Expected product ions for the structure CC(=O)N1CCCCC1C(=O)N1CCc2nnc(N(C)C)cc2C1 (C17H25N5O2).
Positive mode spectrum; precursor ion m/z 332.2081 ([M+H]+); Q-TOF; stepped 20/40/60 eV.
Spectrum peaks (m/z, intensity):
- "84.081","100"
- "126.092","67"
- "134.071","2"
- "151.111","3"
- "154.087","58"
- "163.098","4"
- "177.114","9"
- "178.122","12"
- "179.130","51"
- "332.209","31"
Collision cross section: 176.9
